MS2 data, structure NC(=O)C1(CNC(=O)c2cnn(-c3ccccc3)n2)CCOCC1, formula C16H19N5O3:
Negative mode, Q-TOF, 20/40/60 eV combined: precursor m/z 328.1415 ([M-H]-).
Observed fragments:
Tall, over 30%	328.142,183.078,144.057,117.046,92.051
Medium, 5 to 30%	310.131
Short, up to 5%	128.072
